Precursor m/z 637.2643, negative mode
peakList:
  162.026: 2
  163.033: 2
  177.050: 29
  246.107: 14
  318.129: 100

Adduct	[2M-H]-
Formula	C16H21N3O2S
Rdbe	8
Smiles	Cc1cccc2nc(N3CCN(CCC(=O)O)CC3C)sc12
Instrument	Bruker timsTOF Pro 2
Collision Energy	20/40/60 eV combined
Ccs	248.7
